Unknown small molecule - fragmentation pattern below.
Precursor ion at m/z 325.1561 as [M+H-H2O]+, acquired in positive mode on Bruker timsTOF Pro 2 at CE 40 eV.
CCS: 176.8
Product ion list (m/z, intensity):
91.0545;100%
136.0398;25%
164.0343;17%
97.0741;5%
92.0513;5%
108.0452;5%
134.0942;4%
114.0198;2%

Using [M+H-H2O]+, the arithmetic 325.1561 + 17.0033 gives 342.1594 Da for M.
56 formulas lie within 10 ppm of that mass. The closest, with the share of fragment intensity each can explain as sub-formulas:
C16H23FN2O5 +0.8 ppm, 100%
C19H22N2O4 +4.2 ppm, 100%
C16H26N2O4S -5.7 ppm, 100%
C13H23N6O3P +7.2 ppm, 100%
Equal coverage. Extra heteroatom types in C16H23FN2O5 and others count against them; C19H22N2O4 stands (+4.2 ppm, RDBE 10).
Formulas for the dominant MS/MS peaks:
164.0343 C8H6NO3+, loss of C11H15N
136.0398 C7H6NO2+, loss of C12H15NO
108.0452 C6H6NO+, loss of C13H15NO2
92.0513 C6H6N+, loss of C13H15NO3
91.0545 C7H7+, loss of C12H14N2O3; benzyl/tropylium
Substructures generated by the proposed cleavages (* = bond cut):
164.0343 *C(=O)c1cc(C(=O)O)cnc1C
136.0398 *c1cc(C(=O)O)cnc1C
92.0513 *c1cnc(C)c(*)c1
91.0545 *Cc1ccccc1
All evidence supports C19H22N2O4 with the connectivity Cc1ncc(C(=O)O)cc1C(=O)N(Cc1ccccc1)CC(C)(C)O.
